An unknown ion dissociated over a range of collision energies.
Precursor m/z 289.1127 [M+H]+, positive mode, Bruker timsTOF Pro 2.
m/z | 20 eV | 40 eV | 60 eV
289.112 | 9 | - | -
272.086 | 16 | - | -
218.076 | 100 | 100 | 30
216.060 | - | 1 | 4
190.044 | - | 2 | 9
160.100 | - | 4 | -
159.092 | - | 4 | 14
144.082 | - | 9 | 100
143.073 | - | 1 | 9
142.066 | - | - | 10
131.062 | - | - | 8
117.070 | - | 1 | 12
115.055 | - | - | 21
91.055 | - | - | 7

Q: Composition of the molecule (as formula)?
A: C14H16N4OS
Q: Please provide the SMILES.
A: NC(=O)CCSc1n[nH]c(-c2ccc3c(c2)CCC3)n1
